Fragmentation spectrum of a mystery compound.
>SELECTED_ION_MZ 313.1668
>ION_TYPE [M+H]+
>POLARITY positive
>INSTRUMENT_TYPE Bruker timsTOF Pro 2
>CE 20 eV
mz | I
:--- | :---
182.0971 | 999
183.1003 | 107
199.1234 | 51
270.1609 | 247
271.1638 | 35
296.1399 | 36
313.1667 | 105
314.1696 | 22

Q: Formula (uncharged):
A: C17H20N4O2
Q: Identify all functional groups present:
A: amide; urea; benzene ring; pyridine
Q: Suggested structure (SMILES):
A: Cc1cccc(C(NC(=O)C(C)NC(N)=O)c2ccccn2)c1
Q: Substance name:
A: (2S)-2-(carbamoylamino)-N-[(3-methylphenyl)(pyridin-2-yl)methyl]propanamide
